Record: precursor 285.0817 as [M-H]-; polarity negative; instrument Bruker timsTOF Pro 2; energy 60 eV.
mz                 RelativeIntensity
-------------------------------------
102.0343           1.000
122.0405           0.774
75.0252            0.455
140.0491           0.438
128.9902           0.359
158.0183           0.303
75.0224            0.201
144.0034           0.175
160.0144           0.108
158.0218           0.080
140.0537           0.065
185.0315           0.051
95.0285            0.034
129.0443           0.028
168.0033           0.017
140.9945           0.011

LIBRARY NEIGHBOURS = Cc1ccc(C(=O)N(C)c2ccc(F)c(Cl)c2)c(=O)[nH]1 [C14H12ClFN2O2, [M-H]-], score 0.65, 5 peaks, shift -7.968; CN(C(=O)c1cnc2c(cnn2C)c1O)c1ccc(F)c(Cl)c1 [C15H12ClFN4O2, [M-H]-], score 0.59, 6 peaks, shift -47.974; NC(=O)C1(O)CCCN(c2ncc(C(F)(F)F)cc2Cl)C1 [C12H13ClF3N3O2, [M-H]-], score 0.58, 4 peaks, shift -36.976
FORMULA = C13H16ClFN2O2
SMILES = Clc1ccc(N2CCC(NC(=O)C(C)O)C2)cc1F
